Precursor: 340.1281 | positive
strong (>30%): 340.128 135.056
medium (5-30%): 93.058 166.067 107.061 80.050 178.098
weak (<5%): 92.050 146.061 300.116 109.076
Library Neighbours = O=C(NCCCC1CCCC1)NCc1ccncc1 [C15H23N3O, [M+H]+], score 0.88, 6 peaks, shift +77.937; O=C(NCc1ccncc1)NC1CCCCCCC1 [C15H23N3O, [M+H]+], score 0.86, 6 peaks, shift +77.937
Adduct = [M+H]+
Neutral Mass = 339.1195
Candidate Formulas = C12H18N7O3P (-0.1 ppm), C13H18ClN7O2 (-0.7 ppm), C17H20F2NO2P (+2.5 ppm), C8H21ClF3N7S (-3.4 ppm), C16H16F3N3O2 (+4.0 ppm); 61 CHNOPSFCl formulas within 10 ppm
Formula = C16H16F3N3O2
Precursor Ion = C16H17F3N3O2+
Smiles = O=C(NCCOc1ccccc1C(F)(F)F)NCc1ccncc1
Instrument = Bruker timsTOF Pro 2
Collision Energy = 20/40/60 eV combined
Ccs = 175.6
